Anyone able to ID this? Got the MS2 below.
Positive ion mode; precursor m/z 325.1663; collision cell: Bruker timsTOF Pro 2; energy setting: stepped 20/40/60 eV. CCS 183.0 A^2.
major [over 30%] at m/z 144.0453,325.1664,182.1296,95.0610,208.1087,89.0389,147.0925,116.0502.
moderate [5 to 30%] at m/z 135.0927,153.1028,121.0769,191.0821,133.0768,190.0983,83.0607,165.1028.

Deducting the [M+H]+ adduct from the precursor gives 325.1663 - 1.0073 = 324.1590 Da.
Accurate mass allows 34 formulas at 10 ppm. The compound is C18H20N4O2 (+1.2 ppm, 11 rings plus double bonds).
Can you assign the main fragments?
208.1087 C10H14N3O2+, loss of C8H7N
182.1296 C9H16N3O+, loss of C9H5NO
147.0925 C9H11N2+, loss of C9H10N2O2
144.0453 C9H6NO+, loss of C9H15N3O
95.0610 C5H7N2+, loss of C13H14N2O2
The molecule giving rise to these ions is C1C(c2cnn(C)c2)C(CO)CN1C(=O)c1cc2ccccc2[nH]1 (C18H20N4O2).
Isomers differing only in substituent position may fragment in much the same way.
